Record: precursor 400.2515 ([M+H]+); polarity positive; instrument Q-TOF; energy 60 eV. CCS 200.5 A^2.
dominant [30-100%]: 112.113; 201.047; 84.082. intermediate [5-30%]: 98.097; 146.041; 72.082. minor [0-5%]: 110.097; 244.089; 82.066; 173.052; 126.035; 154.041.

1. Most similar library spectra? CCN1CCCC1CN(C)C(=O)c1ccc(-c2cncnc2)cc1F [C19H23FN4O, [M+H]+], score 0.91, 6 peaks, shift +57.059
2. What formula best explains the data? C22H30FN5O
3. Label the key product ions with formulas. 244.089 C13H11FN3O+, 201.047 C11H6FN2O+, 112.113 C7H14N+, 110.097 C7H12N+, 98.097 C6H12N+, 84.082 C5H10N+, 72.082 C4H10N+
4. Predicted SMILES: CCN1CCCC1CN(CCN(C)C)C(=O)c1ccc(-c2cncnc2)cc1F
5. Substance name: N-[2-(dimethylamino)ethyl]-N-[(1-ethylpyrrolidin-2-yl)methyl]-2-fluoro-4-(pyrimidin-5-yl)benzamide
